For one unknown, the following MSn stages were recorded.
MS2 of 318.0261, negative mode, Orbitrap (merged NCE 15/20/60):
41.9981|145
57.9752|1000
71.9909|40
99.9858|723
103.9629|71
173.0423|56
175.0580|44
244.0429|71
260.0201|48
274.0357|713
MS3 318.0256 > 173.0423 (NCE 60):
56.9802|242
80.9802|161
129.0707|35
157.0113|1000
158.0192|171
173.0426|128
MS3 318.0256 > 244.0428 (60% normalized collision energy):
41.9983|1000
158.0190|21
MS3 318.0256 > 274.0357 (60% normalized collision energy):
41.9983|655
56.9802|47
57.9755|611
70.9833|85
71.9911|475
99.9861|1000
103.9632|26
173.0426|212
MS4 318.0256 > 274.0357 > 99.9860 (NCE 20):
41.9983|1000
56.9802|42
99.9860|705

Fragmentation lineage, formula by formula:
C15H12NO3S2- -(C4H3NO3S)-> C11H9S-
C15H12NO3S2- -(C2H2OS)-> C13H10NO2S-
C15H12NO3S2- -(CO2)-> C14H12NOS2- -(C11H10S)-> C3H2NOS-
1. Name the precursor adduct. [M-H]-
2. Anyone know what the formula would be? C15H13NO3S2
3. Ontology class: Organic acids and derivatives > Carboxylic acids and derivatives > Amino acids, peptides, and analogues
4. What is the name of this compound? Epalrestate
5. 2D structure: CC(=Cc1ccccc1)C=C1SC(=S)N(CC(=O)O)C1=O
